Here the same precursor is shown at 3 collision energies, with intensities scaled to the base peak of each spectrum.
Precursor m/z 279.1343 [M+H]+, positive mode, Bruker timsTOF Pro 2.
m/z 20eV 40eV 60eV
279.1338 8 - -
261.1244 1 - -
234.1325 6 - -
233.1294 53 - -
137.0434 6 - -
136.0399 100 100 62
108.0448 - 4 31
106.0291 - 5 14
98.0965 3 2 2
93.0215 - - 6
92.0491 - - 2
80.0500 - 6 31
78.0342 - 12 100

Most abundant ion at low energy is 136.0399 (C7H6NO2+); at high energy it is 78.0342 (C5H4N+).
{"fragments": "233.1294 C13H17N2O2+; 136.0399 C7H6NO2+; 108.0448 C6H6NO+; 106.0291 C6H4NO+; 80.0500 C5H6N+; 78.0342 C5H4N+", "formula": "C14H18N2O4", "smiles": "O=C(O)C1(NC(=O)c2cccnc2OC)CCCCC1"}
